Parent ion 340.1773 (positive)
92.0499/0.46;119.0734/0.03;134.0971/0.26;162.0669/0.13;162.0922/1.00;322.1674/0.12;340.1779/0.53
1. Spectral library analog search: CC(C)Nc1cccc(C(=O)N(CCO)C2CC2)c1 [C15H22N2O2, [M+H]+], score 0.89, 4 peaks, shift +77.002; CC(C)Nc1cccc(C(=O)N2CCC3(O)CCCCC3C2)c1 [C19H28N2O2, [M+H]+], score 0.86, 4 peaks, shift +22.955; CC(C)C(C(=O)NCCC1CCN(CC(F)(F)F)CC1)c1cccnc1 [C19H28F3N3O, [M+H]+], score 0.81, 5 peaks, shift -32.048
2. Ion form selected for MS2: [M+H]+
3. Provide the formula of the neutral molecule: C18H21N5O2
4. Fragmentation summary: 322.1674 C18H20N5O+; 162.0922 C10H12NO+; 162.0669 C8H8N3O+; 134.0971 C9H12N+; 92.0499 C6H6N+
5. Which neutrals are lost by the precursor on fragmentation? H2O (water) to 322.1674
6. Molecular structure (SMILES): CC(C)Nc1cccc(C(=O)NCCc2nnc(-c3ccco3)[nH]2)c1
7. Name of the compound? N-{2-[5-(furan-2-yl)-4H-1,2,4-triazol-3-yl]ethyl}-3-[(propan-2-yl)amino]benzamide
8. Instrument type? Bruker timsTOF Pro 2
9. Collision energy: 20/40/60 eV combined
10. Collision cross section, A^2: 187.9
